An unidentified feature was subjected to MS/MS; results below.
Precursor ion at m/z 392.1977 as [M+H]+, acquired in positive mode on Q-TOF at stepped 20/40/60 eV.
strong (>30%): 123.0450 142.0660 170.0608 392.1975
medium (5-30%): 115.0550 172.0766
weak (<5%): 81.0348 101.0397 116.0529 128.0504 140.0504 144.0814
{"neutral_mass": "391.1896", "fragments": "170.0608 C11H8NO+, 142.0660 C10H8N+, 123.0450 C7H7O2+", "formula": "C23H25N3O3", "groups": "amide; benzene ring; pyridine; piperidine; furan", "smiles": "N1(C(=O)c2cc3ccccc3nc2C)CCC(NC(=O)c2cc(C)oc2C)CC1", "name": "2,5-dimethyl-N-[1-(2-methylquinoline-3-carbonyl)piperidin-4-yl]furan-3-carboxamide"}
